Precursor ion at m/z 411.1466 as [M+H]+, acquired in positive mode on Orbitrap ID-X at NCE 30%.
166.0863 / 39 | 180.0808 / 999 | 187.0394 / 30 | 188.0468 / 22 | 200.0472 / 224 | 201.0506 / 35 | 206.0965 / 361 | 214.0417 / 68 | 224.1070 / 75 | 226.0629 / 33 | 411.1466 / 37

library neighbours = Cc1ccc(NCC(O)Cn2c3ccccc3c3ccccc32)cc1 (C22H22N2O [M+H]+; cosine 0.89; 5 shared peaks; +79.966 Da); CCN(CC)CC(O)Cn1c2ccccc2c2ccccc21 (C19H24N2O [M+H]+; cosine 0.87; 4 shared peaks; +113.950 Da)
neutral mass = 410.1397
candidate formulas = C23H23ClN2O3 (-1.0 ppm), C18H23ClF4N2O2 (+2.2 ppm), C13H23FN6O6S (+2.3 ppm); 94 CHNOPSFCl formulas within 5 ppm
formula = C23H23ClN2O3
precursor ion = C23H24ClN2O3+
fragments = 226.0629 C11H13ClNO2+, 224.1070 C15H14NO+, 206.0965 C15H12N+, 200.0472 C9H11ClNO2+, 180.0808 C13H10N+, 166.0863 C9H12NO2+
smiles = COc1cc(NCC(O)Cn2c3ccccc3c3ccccc32)c(OC)cc1Cl
